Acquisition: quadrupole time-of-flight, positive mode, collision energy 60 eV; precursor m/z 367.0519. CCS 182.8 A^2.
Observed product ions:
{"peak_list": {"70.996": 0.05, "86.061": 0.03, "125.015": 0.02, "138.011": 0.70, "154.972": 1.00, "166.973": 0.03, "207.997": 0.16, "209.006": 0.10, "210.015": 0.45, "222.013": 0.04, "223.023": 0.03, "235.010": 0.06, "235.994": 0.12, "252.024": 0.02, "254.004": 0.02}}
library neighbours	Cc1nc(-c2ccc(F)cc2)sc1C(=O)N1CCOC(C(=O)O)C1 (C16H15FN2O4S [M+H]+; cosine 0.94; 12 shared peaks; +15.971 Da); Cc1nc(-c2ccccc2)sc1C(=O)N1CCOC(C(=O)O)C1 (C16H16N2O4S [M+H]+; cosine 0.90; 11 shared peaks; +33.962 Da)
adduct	[M+H]+
formula	C16H15ClN2O4S
smiles	s1c(-c2cccc(Cl)c2)nc(C)c1C(=O)N1CCOC(C(=O)O)C1
